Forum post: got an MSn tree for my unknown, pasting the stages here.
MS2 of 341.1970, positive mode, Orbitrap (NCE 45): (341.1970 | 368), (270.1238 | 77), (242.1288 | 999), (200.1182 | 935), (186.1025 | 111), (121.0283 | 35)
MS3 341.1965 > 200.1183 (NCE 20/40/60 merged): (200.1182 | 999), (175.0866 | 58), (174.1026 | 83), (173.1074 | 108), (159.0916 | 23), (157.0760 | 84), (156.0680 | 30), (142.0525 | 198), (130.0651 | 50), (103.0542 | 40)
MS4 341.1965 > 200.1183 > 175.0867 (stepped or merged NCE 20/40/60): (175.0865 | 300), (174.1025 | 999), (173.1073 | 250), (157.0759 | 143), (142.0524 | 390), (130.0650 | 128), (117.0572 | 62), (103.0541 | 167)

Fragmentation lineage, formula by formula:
C19H25N4O2+ -(C7H11NO2)-> C12H14N3+
Which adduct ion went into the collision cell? [M+H]+. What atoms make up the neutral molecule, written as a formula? C19H24N4O2. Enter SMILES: Cc1cc(C)c2ccc(N3CCOC(C(=O)N4CCCC4)C3)nc2n1. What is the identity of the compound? 2,4-dimethyl-7-[2-(pyrrolidine-1-carbonyl)morpholin-4-yl]-1,8-naphthyridine.
